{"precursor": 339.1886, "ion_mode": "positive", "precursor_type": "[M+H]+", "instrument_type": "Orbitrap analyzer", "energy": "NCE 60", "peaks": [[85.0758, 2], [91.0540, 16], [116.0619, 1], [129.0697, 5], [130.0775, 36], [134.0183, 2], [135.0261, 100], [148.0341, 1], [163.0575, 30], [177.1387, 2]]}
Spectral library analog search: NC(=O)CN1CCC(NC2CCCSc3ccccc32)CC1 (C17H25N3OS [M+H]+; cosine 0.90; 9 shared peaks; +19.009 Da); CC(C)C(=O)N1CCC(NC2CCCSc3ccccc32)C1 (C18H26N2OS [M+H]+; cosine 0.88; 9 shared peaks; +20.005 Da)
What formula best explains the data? C21H26N2S
Structure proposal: c1ccc(CN2CCN(C3CCCSc4ccccc43)CC2)cc1
